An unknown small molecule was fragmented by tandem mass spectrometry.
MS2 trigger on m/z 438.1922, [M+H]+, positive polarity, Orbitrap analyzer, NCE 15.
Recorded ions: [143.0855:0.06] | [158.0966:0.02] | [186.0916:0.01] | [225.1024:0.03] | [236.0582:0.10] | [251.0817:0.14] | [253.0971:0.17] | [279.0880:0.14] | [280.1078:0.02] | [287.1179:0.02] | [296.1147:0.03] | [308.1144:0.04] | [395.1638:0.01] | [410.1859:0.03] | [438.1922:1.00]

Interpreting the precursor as [M+H]+ gives M = 438.1922 - 1.0073, i.e. 437.1849 Da.
Elemental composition C26H23N5O2 (-0.6 ppm, RDBE 18), picked from 75 formulas within 5 ppm.
Here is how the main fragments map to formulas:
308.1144 C16H14N5O2+, loss of C10H10
279.0880 C15H11N4O2+, loss of C11H13N
143.0855 C11H11+, loss of C15H13N5O2
So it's COc1ccccc1-n1nnc(C(=O)N2CC=C(c3ccccc3)CC2)c1-c1ccccn1, which fits C26H23N5O2.
